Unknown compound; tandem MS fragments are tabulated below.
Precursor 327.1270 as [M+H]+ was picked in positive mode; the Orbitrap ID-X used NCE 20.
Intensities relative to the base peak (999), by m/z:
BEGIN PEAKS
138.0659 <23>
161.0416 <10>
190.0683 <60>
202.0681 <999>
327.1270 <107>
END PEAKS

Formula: C17H18N4OS
Smiles: Cc1nc(-c2ccccc2C)sc1CNC(=O)Cn1cccn1
